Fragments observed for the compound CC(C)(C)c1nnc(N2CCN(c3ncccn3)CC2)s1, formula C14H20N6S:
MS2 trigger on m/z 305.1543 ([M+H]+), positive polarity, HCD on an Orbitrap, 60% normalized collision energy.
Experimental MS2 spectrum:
short (0-5%):
84.9853 [C2HN2S+] 96.0554 [C4H6N3+] 101.0167 106.0398 [C5H4N3+]
medium (5-30%):
57.0698 [C4H9+] 80.0493 95.0602 97.0395 128.0276 [C4H6N3S+] 133.0634 [C7H7N3+] 141.0481 [C6H9N2S+] 169.0668 [C7H11N3S+] 171.0554
tall (30-100%):
122.0711 [C6H8N3+] 148.0868 [C8H10N3+] 184.0904 [C8H14N3S+]
